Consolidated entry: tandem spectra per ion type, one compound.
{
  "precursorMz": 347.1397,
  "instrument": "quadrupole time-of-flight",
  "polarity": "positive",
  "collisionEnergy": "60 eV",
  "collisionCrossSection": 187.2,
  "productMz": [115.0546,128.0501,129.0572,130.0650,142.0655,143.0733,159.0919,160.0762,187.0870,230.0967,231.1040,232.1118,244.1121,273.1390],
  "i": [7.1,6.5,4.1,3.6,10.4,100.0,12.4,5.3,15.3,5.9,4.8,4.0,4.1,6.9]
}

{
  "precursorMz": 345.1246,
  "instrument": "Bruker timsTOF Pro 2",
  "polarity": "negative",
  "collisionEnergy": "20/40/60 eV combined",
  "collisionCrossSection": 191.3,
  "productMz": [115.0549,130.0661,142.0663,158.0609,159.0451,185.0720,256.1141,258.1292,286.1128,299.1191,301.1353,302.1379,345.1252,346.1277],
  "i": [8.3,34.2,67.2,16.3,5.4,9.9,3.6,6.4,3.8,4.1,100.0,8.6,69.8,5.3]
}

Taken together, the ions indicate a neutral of 346.1324 from 347.1397 as [M+H]+; 346.1319 from 345.1246 as [M-H]-.
FORMULA: C21H18N2O3
FRAGMENTS: from the [M+H]+ precursor, 187.0870 C11H11N2O+, 159.0919 C10H11N2+, 143.0733 C10H9N+, 142.0655 C10H8N+, 115.0546 C9H7+
SMILES: Cc1cc(C(=O)NC2(C(=O)O)Cc3ccccc3C2)c2ccccc2n1
NAME: 2-(2-methylquinoline-4-amido)-2,3-dihydro-1H-indene-2-carboxylic acid
